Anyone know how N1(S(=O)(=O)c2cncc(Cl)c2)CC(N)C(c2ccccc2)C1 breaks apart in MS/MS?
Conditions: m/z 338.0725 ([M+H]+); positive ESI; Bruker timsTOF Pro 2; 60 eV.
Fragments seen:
75.011|0.08 C5HN+
76.019|0.48 C5H2N+
77.040|0.02 C6H5+
84.985|0.08
91.055|0.20 C7H7+
103.055|0.05 C8H7+
104.050|0.02
104.062|0.03 C8H8+
111.995|1.00 C5H3ClN+
115.055|0.27 C9H7+
117.059|0.04 C8H7N+
117.070|0.24 C9H9+
120.081|0.02 C8H10N+
127.055|0.14 C10H7+
128.063|0.20 C10H8+
129.070|0.12 C10H9+
130.067|0.06 C9H8N+
132.081|0.02 C9H10N+
143.073|0.08 C10H9N+
144.081|0.25 C10H10N+
Collision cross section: 182.6
